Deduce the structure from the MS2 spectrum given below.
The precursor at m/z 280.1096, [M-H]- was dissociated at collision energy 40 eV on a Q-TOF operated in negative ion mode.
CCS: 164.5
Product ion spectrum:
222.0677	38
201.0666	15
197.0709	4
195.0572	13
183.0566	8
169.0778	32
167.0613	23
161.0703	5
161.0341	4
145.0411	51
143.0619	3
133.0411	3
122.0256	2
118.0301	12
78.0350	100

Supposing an [M-H]- ion, M works out to 280.1096 + 1.0073 = 281.1169 Da.
21 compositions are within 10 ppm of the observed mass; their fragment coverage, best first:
C9H12FN9O +7.1 ppm, 99%
C16H15N3O2 +1.6 ppm, 97%
C7H17FN7O2P +1.2 ppm, 95%
Fragment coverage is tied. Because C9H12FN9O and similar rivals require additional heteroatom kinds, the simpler C16H15N3O2 is chosen (+1.6 ppm; RDBE 11).
Annotated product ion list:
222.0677 C13H8N3O-, loss of C3H6O
169.0778 C11H9N2-, loss of C5H5NO2
167.0613 C11H7N2-, loss of C5H7NO2
145.0411 C8H5N2O-, loss of C8H9NO
78.0350 C5H4N-, loss of C11H10N2O2
This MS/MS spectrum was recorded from O=C(Nc1ccccc1C(=O)NC1CC1)c1ccncc1, which has the formula C16H15N3O2.
